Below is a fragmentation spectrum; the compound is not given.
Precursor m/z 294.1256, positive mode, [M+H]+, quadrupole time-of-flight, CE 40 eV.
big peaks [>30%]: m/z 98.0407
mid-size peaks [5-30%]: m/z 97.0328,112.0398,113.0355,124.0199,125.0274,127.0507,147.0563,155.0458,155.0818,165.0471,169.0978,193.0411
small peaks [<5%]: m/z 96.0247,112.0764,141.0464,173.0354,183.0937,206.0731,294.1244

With [M+H]+ as the ion type, we get M = 294.1256 - 1.0073 = 293.1183.
My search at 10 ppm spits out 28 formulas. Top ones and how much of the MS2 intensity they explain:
C11H17F2N3O4 -1.3 ppm, 100%
C14H16FN3O3 +2.6 ppm, 100%
C12H21FNO4P -3.1 ppm, 85%
C9H17ClFN7O +5.5 ppm, 82%
C8H17FN7O2P +6.1 ppm, 100%
Coverage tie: C14H16FN3O3 and C11H17F2N3O4. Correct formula C14H16FN3O3, mass error +2.6 ppm, RDBE 8.
Can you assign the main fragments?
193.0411 C9H6FN2O2+, loss of C5H11NO
165.0471 C8H6FN2O+, loss of C6H11NO2
127.0507 C5H7N2O2+, loss of C9H10FNO
124.0199 C6H3FNO+, loss of C8H14N2O2
112.0398 C5H6NO2+, loss of C9H11FN2O
98.0407 C5H5FN+, loss of C9H12N2O3
97.0328 C5H4FN+, loss of C9H13N2O3
Spectrum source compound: CCCN(C(=O)c1ccncc1F)C1CC(=O)N(C)C1=O, C14H16FN3O3.
